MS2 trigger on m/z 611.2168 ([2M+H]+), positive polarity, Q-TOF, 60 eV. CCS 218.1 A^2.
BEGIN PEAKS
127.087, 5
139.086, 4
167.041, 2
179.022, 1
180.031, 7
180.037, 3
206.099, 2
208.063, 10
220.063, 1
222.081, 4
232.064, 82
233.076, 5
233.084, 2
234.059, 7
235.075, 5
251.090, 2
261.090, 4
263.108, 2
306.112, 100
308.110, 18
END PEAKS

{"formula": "C14H16ClN5O", "groups": "nitrile; urea; pyridine; piperidine; aryl chloride", "smiles": "Cc1c(Cl)cnc(N2CCC3C(C2)NC(=O)N3C)c1C#N"}
